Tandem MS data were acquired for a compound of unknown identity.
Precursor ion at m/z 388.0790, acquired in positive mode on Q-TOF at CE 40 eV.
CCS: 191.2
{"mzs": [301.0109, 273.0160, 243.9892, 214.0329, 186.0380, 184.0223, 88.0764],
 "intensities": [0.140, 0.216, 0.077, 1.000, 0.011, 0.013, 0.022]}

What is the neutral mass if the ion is [M+H]+? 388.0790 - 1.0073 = 387.0717 Da.
171 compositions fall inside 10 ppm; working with C18H17N3O3S2 (+1.5 ppm; RDBE 12).
Product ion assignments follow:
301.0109 C14H9N2O2S2+, loss of morpholine (C4H9NO)
273.0160 C13H9N2OS2+, loss of C5H9NO2
243.9892 C12H6NOS2+, loss of C6H12N2O2
These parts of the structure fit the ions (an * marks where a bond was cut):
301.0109 *C(=O)CSc1nc(O)c2c(-c3ccccc3)csc2n1
273.0160 *CSc1nc(O)c2c(-c3ccccc3)csc2n1
Formula C18H17N3O3S2 - structure O=C(CSc1nc(O)c2c(-c3ccccc3)csc2n1)N1CCOCC1.
